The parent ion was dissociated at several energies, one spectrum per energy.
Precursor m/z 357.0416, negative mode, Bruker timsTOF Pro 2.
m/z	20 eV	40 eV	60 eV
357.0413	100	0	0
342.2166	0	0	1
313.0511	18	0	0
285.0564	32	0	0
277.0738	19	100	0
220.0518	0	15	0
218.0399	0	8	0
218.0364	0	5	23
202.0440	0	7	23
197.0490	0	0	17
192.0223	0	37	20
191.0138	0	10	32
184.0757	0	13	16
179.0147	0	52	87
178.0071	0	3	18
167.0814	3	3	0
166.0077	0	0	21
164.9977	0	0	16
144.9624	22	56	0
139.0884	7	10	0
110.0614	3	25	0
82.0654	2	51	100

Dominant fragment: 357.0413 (C15H15Cl2N2O4-) at low energy, 82.0654 (C5H8N-) at high energy.
Which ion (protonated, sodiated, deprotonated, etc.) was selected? [M-H]-. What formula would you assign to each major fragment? 313.0511 C14H15Cl2N2O2-; 285.0564 C13H15Cl2N2O-; 277.0738 C14H14ClN2O2-; 192.0223 C10H7ClNO-; 178.0071 C9H5ClNO-; 166.0077 C8H5ClNO-; 144.9624 C6H3Cl2-; 139.0884 C7H11N2O-. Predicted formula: C15H16Cl2N2O4. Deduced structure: CNC(=O)C1CCC(C(=O)O)N(C(=O)c2cc(Cl)ccc2Cl)C1.
